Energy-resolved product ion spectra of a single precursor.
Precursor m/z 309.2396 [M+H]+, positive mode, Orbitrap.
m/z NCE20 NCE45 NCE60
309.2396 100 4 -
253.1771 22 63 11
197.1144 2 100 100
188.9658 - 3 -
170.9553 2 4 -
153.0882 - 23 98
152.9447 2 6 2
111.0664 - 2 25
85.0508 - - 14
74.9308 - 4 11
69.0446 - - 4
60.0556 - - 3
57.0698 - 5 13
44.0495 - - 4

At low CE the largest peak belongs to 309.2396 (C15H29N6O+); by high CE, 197.1144 (C7H13N6O+) is largest.
Main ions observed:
253.1771 C11H21N6O+; 197.1144 C7H13N6O+; 57.0698 C4H9+
Anyone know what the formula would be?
C15H28N6O
Proposed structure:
CCC(C)Nc1nc(NC(C)(C)C)nc(N2CCOCC2)n1
